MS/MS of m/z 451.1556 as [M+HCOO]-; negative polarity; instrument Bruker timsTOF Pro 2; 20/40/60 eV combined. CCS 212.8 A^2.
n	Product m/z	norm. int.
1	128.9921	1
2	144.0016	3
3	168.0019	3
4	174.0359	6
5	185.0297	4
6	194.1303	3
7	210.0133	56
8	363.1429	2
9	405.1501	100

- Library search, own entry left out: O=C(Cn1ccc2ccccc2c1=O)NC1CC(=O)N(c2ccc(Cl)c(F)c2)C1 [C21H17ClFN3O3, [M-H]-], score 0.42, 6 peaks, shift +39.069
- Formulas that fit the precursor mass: C20H24ClFN4O2 (+0.5 ppm), C15H30ClF2N2O4P (-6.4 ppm), C18H25F3N2O3S (+8.9 ppm), C10H19F5N10O2 (-9.5 ppm), C17H27ClF4O4 (+9.8 ppm); 156 CHNOPSFCl formulas within 10 ppm
- Give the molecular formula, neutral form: C20H24ClFN4O2
- Which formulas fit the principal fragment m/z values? 405.1501 C20H23ClFN4O2-, 210.0133 C10H6ClFNO-, 185.0297 C8H7ClFN2-, 174.0359 C10H5FNO-
- Present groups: amide; lactam; benzene ring; pyrazole; aryl fluoride; aryl chloride
- SMILES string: n1c(C)c(CC(=O)NC2CC(=O)N(c3ccc(Cl)c(F)c3)C2)c(C)n1C(C)C
